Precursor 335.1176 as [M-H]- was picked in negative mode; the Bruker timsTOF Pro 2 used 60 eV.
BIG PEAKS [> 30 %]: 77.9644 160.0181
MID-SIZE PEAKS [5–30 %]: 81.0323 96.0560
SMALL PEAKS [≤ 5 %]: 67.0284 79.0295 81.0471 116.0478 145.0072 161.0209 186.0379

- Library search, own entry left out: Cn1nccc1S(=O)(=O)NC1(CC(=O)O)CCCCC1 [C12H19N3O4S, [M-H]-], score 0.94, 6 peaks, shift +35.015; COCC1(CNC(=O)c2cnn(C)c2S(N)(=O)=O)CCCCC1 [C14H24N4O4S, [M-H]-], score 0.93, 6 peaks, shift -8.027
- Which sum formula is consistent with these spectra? C15H20N4O3S
- 2D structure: O=S(=O)(NC1CCN(c2ccccc2OC)C1)c1ccnn1C
- Compound: N-[1-(2-methoxyphenyl)pyrrolidin-3-yl]-1-methyl-1H-pyrazole-5-sulfonamide
